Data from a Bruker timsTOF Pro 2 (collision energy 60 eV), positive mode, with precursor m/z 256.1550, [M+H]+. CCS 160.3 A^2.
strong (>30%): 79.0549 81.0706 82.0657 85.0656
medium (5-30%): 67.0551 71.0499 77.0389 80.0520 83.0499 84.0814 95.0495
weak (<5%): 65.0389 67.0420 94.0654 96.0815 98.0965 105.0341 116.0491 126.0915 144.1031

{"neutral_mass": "255.1471", "precursor_ion": "C13H22NO4+", "fragments": "85.0656 C5H9O+, 82.0657 C5H8N+, 81.0706 C6H9+, 79.0549 C6H7+, 71.0499 C4H7O+", "diagnostic_ions": "84.0814 = tetrahydropyridinium (piperidine type)", "formula": "C13H21NO4", "rdbe": "4", "groups": "carboxylic acid; amide; piperidine", "name": "2-{1-[2-(oxolan-2-yl)acetyl]piperidin-4-yl}acetic acid", "smiles": "O=C(O)CC1CCN(C(=O)CC2CCCO2)CC1"}
